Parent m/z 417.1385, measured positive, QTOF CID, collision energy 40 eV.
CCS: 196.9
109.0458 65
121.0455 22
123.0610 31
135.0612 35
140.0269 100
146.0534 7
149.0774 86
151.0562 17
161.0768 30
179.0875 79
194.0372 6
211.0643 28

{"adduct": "[M+H]+", "formula": "C22H22ClFN2O3", "fragments": "179.0875 C11H12FO+, 161.0768 C11H10F+, 151.0562 C9H8FO+, 149.0774 C10H10F+, 135.0612 C9H8F+, 123.0610 C8H8F+, 121.0455 C8H6F+, 109.0458 C7H6F+", "diagnostic_ions": "109.0458 = fluorobenzyl", "smiles": "O=C1C(NC(=O)C2(c3ccc(F)cc3)CCOCC2)CCN1c1ccccc1Cl"}
